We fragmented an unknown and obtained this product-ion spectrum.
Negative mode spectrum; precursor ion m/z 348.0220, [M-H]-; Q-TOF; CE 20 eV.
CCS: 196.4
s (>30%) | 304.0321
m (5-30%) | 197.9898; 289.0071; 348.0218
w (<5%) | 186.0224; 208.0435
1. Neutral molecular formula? C12H15NO7S2
2. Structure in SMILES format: c1cc(S(=O)(=O)NC2CCS(=O)(=O)C2)c(OC)cc1C(=O)O
